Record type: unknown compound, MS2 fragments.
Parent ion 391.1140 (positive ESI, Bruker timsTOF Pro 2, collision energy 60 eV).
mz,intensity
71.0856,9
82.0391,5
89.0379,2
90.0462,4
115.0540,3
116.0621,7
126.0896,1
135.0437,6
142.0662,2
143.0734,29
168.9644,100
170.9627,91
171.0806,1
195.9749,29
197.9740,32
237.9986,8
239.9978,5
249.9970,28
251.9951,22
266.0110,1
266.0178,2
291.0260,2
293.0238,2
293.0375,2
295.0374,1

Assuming [M+H]+, subtracting the adduct gives 391.1140 - 1.0073 = 390.1067 Da for the neutral.
The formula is C18H23BrN4O (+3.1 ppm, RDBE 9).
Diagnostic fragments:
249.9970 C10H9BrN3+, loss of C8H15NO
237.9986 C9H9BrN3+, loss of C9H15NO
168.9644 C7H6Br+, loss of C11H18N4O
135.0437 C6H5N3O+, loss of C12H19BrN
71.0856 C5H11+, loss of C13H13BrN4O
Substructures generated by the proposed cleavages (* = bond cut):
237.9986 *c1nnc(Cc2cccc(Br)c2)n1*
168.9644 *Cc1cccc(Br)c1
71.0856 *C(CC)CC
Which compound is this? 1-{3-[(3-bromophenyl)methyl]-5H,6H,7H,8H-[1,2,4]triazolo[4,3-a]pyrazin-7-yl}-2-ethylbutan-1-one, C18H23BrN4O, SMILES CCC(CC)C(=O)N1CCn2c(Cc3cccc(Br)c3)nnc2C1.
